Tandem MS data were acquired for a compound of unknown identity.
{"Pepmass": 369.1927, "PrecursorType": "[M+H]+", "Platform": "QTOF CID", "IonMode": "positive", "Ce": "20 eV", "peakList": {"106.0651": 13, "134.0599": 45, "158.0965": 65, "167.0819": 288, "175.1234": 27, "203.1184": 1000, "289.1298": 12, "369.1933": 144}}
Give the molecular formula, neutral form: C20H24N4O3. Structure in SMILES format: CC(=O)NCc1cc(OC2CCN(C(C(N)=O)c3ccccc3)C2)ccn1.
